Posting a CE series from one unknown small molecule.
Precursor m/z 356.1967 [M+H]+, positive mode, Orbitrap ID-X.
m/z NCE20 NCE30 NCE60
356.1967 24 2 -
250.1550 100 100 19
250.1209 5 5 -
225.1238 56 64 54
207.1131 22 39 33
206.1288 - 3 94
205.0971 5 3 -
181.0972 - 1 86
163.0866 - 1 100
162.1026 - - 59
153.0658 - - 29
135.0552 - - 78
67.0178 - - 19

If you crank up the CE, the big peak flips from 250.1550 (C13H20N3O2+) to 163.0866 (C9H11N2O+).
Which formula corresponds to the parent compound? C20H25N3O3
Enter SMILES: CCn1nc(C(=O)N2CCOc3ccccc3C2)c2c1C(C)OC(C)C2
